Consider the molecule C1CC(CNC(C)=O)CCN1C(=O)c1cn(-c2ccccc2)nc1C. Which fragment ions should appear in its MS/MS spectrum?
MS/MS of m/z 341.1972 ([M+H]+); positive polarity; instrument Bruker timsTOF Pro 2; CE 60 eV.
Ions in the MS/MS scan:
77.039	22 (C6H5+)
89.039	16
104.050	13 (C7H6N+)
116.050	50
127.055	7
128.063	14
129.070	8
130.066	13
133.077	6 (C8H9N2+)
142.054	13 (C9H6N2+)
144.046	10
145.049	9
156.068	7 (C10H8N2+)
157.077	7 (C10H9N2+)
185.072	100 (C11H9N2O+)
